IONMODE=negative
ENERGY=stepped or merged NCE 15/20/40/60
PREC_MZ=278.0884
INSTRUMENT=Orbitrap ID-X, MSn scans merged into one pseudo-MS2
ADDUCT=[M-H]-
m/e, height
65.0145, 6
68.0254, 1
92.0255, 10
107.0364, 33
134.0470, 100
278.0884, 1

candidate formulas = C12H14FN5S (+1.0 ppm), C9H15F2N5OS (-3.1 ppm), C11H13N5O4 (-3.9 ppm), C9H12F3N5O2 (+4.9 ppm); 12 CHNOPSFCl formulas within 5 ppm
formula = C11H13N5O4
fragments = 134.0470 C5H4N5-
class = Organoheterocyclic compounds / Imidazopyrimidines
np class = Carbohydrates; Nucleosides; Purine nucleos(t)ides
groups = alcohol, imidazole, pyrimidine
name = decoyinine
smiles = C=C1OC(CO)(n2cnc3c(N)ncnc32)C(O)C1O
reported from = Streptomyces angustmyceticus
